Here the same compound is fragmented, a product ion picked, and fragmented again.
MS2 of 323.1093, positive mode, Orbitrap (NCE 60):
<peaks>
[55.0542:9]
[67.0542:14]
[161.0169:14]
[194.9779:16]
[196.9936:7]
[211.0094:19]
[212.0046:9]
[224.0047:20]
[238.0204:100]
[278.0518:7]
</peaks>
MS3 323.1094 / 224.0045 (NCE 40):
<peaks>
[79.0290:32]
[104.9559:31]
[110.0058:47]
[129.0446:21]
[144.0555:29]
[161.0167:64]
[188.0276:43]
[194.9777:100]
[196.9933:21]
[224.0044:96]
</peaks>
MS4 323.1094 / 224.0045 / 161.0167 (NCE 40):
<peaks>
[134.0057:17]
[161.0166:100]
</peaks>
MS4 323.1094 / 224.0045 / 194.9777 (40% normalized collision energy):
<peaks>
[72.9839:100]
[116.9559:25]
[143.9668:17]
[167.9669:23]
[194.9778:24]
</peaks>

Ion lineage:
C15H20ClN4S+, minus C6H13N gives C9H7ClN3S+, minus CH2ClN gives C8H5N2S+
C15H20ClN4S+, minus C6H13N gives C9H7ClN3S+, minus CH3N gives C8H4ClN2S+
Adduct: [M+H]+
Formula: C15H19ClN4S
Smiles: CC(N)C1CCCN(c2ccc(-c3ccc(Cl)s3)nn2)C1
